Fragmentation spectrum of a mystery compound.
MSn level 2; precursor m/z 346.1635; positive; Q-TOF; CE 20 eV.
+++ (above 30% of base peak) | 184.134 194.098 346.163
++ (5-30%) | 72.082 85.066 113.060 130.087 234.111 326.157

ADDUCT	[M+H]+
NEUTRAL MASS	345.1552
PRECURSOR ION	C17H23F3NO3+
FRAGMENTS	326.157 C17H22F2NO3+; 234.111 C11H15F3NO+; 184.134 C10H18NO2+; 113.060 C6H9O2+; 85.066 C5H9O+
NEUTRAL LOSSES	FH (hydrogen fluoride) to 326.157
FORMULA	C17H22F3NO3
RDBE	6
GROUPS	amide; benzene ring; trifluoromethyl
SMILES	N(CC(CC)Oc1ccccc1C(F)(F)F)C(=O)C1CCOCC1
